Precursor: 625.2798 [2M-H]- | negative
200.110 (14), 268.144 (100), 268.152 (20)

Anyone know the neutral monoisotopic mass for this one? 313.1426. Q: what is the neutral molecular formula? C17H19N3O3. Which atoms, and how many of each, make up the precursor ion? C34H37N6O6-. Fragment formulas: 268.144 C16H18N3O-. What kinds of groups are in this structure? carboxylic acid; amide; benzene ring; imidazole. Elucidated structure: OC(=O)Cc1ccc(C(=O)NC2CCCC2n2ccnc2)cc1. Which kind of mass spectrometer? Bruker timsTOF Pro 2. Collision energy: 60 eV. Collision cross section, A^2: 237.4.
